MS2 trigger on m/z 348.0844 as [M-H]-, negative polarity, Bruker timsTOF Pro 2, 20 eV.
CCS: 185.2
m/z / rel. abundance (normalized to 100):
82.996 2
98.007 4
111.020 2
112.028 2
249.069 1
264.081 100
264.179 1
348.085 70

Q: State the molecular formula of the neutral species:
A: C16H19N3O2S2
Q: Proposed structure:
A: Cc1csc(C(NC(=O)C(C)NC(=O)c2cccs2)C2CC2)n1
